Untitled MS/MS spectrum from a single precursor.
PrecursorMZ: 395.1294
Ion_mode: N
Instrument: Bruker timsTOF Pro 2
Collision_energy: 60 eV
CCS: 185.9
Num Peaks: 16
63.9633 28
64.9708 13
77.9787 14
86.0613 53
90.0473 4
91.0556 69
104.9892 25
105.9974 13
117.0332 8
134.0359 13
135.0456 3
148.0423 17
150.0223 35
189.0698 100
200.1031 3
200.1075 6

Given [M-H]-, one obtains M = 395.1294 + 1.0073 = 396.1367 Da.
Of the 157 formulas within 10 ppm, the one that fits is C18H24N2O6S (+3.0 ppm, RDBE 8).
Fragments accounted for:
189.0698 C7H13N2O2S-, loss of C11H10O4
150.0223 C4H8NO3S-, loss of C14H15NO3
148.0423 C5H10NO2S-, loss of C13H13NO4
104.9892 C2H3NO2S-, loss of C16H20NO4
91.0556 C7H7-, loss of C11H16N2O6S
86.0613 C4H8NO-, loss of C14H15NO5S
77.9787 CH2O2S-, loss of C17H21N2O4
64.9708 HO2S-, loss of C18H22N2O4
63.9633 O2S-, loss of C18H23N2O4
Annotation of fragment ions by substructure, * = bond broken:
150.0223 *S(=O)(=O)N1CCOCC1
148.0423 *N1CCCC(S(*)(=O)=O)C1
91.0556 *Cc1ccc(*)cc1
86.0613 *N1CCOCC1
Formula C18H24N2O6S - structure O=C(O)c1ccc(CC(=O)N2CCCC(S(=O)(=O)N3CCOCC3)C2)cc1.
